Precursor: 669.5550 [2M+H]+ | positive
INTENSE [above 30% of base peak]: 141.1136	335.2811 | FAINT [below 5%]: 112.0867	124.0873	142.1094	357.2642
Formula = C19H34N4O
Precursor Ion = C38H69N8O2+
Fragments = 335.2811 C19H35N4O+, 141.1136 C6H13N4+
Smiles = CCC(C)(C)C1CCC(CC(=O)NCC(C)c2nncn2C)CC1
Instrument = Bruker timsTOF Pro 2
Collision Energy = 20/40/60 eV combined
Ccs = 267.7
